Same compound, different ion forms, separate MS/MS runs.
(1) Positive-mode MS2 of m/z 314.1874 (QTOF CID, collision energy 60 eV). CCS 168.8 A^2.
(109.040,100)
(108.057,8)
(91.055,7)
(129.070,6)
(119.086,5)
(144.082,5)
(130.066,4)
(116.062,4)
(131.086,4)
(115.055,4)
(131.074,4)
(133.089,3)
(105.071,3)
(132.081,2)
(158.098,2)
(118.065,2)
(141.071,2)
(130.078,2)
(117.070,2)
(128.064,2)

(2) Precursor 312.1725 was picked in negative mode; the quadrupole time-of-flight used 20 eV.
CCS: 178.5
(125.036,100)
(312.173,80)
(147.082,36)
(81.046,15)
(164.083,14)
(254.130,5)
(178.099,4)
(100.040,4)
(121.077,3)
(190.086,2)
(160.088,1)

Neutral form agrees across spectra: 313.1801 from 314.1874 as [M+H]+, 313.1798 from 312.1725 as [M-H]-.
formula: C18H23N3O2
fragments: from the [M+H]+ precursor, 129.070 C10H9+, 119.086 C9H11+, 109.040 C5H5N2O+, 108.057 C5H6N3+, 91.055 C7H7+
name: 2-(2,5-dimethylphenyl)-5-methyl-4-(3-methyl-1H-pyrazole-5-carbonyl)morpholine
smiles: Cc1ccc(C)c(C2CN(C(=O)c3cc(C)n[nH]3)C(C)CO2)c1
